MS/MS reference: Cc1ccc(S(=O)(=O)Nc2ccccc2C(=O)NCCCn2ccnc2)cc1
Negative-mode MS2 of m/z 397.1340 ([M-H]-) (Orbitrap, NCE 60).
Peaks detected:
strong (>30%): 67.030 [C3H3N2-] 182.096 246.058 [C13H12NO2S-] 92.050 [C6H6N-]
medium (5-30%): 155.016 [C7H7O2S-] 91.042 [C6H5N-] 180.081 161.071 [C9H9N2O-]
